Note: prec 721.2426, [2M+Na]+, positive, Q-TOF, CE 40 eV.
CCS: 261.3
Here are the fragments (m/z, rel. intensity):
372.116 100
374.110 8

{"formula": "C17H20FN3O2S"}
